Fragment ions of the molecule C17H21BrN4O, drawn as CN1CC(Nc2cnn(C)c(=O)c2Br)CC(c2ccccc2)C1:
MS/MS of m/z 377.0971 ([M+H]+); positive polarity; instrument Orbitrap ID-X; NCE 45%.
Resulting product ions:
m/z	Abund	Annotation
44.050	8	C2H6N+
70.065	6	C4H8N+
91.054	18	C7H7+
105.070	3	C8H9+
117.070	26	C9H9+
128.062	5	C10H8+
131.086	7	C10H11+
132.081	6	C9H10N+
133.089	9	C9H11N+
143.086	6	C11H11+
146.097	5	C10H12N+
150.067	5	C7H8N3O+
160.112	58	C11H14N+
174.128	100	C12H16N+
179.093	10	C8H11N4O+
259.020	3	C8H12BrN4O+
